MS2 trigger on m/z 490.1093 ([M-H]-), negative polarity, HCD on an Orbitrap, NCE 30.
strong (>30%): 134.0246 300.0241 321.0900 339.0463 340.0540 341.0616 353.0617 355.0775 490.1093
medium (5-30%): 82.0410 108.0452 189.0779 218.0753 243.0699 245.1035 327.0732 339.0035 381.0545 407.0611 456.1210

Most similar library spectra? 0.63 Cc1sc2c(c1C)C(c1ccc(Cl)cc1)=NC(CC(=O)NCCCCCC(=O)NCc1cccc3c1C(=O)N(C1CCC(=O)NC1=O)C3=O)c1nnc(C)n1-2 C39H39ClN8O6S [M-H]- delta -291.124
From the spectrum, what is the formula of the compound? C25H22ClN5O2S
Which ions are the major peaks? 355.0775 C18H16ClN4S-; 353.0617 C18H14ClN4S-; 245.1035 C12H13N4O2-; 218.0753 C11H12N3S-; 134.0246 C7H4NO2-; 108.0452 C6H6NO-; 82.0410 C3H4N3-
Annotated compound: birabresib
SMILES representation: Cc1sc2c(c1C)C(c1ccc(Cl)cc1)=NC(CC(=O)Nc1ccc(O)cc1)c1nnc(C)n1-2
